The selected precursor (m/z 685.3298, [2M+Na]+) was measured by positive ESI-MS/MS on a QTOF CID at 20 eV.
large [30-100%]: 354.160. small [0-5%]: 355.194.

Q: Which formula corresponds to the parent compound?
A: C18H22FN3O2
